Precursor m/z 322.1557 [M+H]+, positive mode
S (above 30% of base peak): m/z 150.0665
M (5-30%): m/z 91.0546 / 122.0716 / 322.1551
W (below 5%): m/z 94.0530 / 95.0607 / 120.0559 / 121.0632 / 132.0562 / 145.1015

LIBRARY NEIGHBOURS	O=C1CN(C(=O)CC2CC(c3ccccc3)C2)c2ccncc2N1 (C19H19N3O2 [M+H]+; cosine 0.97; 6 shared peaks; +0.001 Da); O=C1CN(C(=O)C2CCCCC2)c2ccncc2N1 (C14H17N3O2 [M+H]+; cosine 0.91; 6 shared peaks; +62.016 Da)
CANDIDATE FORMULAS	C19H19N3O2 (+2.2 ppm), C11H23N5O4S (+4.2 ppm), C11H23F4N3OS (-4.3 ppm), C8H21F2N5O6 (+7.6 ppm); 34 CHNOPSFCl formulas within 10 ppm
FORMULA	C19H19N3O2
FRAGMENTS	150.0665 C7H8N3O+; 122.0716 C6H8N3+; 95.0607 C5H7N2+; 91.0546 C7H7+
RDBE	12
GROUPS	amide; lactam; benzene ring; pyridine
SMILES	O=C1CN(C(=O)CC2CC2Cc2ccccc2)c2ccncc2N1
NAME	rac-1-{2-[(1R,2R)-2-benzylcyclopropyl]acetyl}-1H,2H,3H,4H-pyrido[3,4-b]pyrazin-3-one
INSTRUMENT	Bruker timsTOF Pro 2
COLLISION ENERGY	stepped 20/40/60 eV
CCS	171.8
